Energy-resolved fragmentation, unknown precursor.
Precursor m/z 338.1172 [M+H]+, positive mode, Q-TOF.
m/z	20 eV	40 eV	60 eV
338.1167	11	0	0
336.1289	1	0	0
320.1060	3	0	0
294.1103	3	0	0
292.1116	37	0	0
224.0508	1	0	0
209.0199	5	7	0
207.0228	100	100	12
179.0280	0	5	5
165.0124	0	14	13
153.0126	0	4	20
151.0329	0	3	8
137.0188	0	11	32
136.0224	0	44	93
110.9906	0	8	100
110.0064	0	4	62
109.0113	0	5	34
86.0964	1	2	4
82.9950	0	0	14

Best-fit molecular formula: C15H19N3O4S
Structure, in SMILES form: CC(C)(C)C(NC(=O)CCc1nnc(-c2ccsc2)o1)C(=O)O
